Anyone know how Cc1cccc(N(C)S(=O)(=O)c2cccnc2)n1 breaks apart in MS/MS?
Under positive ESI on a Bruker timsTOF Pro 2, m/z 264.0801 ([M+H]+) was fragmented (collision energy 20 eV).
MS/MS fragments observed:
|m/z|интенсивность|отнесение|
|:---|:---|:---|
|93.058|70|C6H7N+|
|94.066|163|C6H8N+|
|121.077|55|C7H9N2+|
|122.085|1000|C7H10N2+|
|200.119|54||
|264.081|777|C12H14N3O2S+|
